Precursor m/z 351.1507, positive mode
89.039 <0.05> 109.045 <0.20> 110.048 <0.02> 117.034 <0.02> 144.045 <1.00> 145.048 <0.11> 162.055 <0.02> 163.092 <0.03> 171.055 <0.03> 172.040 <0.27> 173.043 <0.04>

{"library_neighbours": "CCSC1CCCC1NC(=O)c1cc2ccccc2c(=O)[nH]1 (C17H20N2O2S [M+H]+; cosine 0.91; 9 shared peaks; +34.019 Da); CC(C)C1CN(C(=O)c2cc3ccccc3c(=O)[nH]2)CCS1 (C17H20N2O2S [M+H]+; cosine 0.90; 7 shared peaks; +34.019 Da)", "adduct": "[M+H]+", "neutral_mass": "350.1431", "candidate_formulas": "C23H23ClO (-0.9 ppm), C21H19FN2O2 (+1.0 ppm), C11H25F3N4OS2 (+3.5 ppm), C8H24ClFN8O2S (+5.4 ppm); 71 CHNOPSFCl formulas within 10 ppm", "formula": "C21H19FN2O2", "fragments": "172.040 C10H6NO2+, 171.055 C10H7N2O+, 163.092 C11H12F+, 109.045 C7H6F+, 89.039 C7H5+", "smiles": "O=C(NC1CCC(c2ccc(F)cc2)C1)c1cc2ccccc2c(=O)[nH]1", "name": "N-[3-(4-fluorophenyl)cyclopentyl]-1-oxo-1,2-dihydroisoquinoline-3-carboxamide", "instrument": "Bruker timsTOF Pro 2", "collision_energy": "40 eV", "ccs": "177.2"}
